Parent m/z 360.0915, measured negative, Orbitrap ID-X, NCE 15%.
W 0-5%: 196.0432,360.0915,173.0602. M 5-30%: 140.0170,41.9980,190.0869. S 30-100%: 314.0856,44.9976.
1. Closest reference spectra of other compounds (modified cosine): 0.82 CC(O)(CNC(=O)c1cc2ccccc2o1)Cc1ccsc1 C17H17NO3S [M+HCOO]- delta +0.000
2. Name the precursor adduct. [M+HCOO]-
3. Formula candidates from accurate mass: C15H11F2N5O (+0.4 ppm), C11H16F3NO6 (+1.0 ppm), C17H17NO3S (+1.2 ppm), C8H18ClN5O6 (-4.0 ppm), C14H15F2NO5 (+4.7 ppm); 23 CHNOPSFCl formulas within 5 ppm
4. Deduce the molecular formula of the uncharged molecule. C17H17NO3S
5. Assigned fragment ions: 314.0856 C17H16NO3S-; 196.0432 C9H10NO2S-; 190.0869 C11H12NO2-; 140.0170 C6H6NOS-; 41.9980 CNO-
6. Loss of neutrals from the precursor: CH2O2 (formic acid from the adduct) to 314.0856
7. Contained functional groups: amide; alcohol; benzene ring; furan; thiophene
8. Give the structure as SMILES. O=C(Cc1cccs1)NCCC(O)c1cc2ccccc2o1
